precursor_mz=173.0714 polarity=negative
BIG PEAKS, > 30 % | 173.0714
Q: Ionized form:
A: [M-H]-
Q: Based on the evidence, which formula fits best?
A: C10H10N2O
Q: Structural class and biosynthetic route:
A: Alkaloids; Anthranilic acid alkaloids; Quinazoline alkaloids
Q: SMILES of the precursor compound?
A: CC1=NN(c2ccccc2)C(=O)C1
Q: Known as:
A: edaravone
Q: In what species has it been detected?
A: Homo sapiens
Q: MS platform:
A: Orbitrap ID-X
Q: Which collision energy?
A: NCE 20
